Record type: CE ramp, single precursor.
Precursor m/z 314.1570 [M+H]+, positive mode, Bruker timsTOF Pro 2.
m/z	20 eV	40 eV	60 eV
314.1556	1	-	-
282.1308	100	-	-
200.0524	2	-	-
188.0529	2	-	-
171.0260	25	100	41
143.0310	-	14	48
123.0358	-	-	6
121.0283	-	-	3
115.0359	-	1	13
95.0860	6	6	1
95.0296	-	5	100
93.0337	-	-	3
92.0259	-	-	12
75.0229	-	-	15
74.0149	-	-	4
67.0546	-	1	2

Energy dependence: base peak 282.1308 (C15H18F2NO2+) at low CE -> 95.0296 (C6H4F+) at high CE.
FRAGMENTS: 282.1308 C15H18F2NO2+, 171.0260 C8H5F2O2+, 143.0310 C7H5F2O+, 115.0359 C6H5F2+, 95.0296 C6H4F+, 92.0259 C6H4O+, 75.0229 C6H3+
FORMULA: C16H21F2NO3
SMILES: COC1(C)CCCN(C(=O)c2cccc(OC(F)F)c2)CC1
